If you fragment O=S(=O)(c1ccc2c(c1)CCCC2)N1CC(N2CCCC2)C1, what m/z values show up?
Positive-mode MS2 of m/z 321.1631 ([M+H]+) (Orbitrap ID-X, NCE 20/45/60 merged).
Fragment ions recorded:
mass_to_charge <- c(321.1631, 110.0962, 159.0915, 91.0539, 149.0959, 98.0962, 84.0805, 195.0474)
RelativeIntensity <- c(100.0, 34.7, 26.9, 22.3, 20.4, 18.3, 17.2, 15.5)
ann <- c("C17H25N2O2S+", "C7H12N+", NA, "C7H7+", NA, "C6H12N+", "C5H10N+", "C10H11O2S+")
